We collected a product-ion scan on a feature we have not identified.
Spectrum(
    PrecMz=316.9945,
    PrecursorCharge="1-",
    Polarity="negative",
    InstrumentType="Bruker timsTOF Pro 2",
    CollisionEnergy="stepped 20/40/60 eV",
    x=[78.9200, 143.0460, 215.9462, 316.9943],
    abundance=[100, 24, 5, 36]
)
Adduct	[M-H]-
Neutral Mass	318.0015
Precursor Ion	C11H11BrFN2O3-
Fragments	215.9462 C7H4BrFNO-, 143.0460 C5H7N2O3-, 78.9200 Br-
Formula	C11H12BrFN2O3
Smiles	CONC(=O)CCNC(=O)c1cc(F)ccc1Br
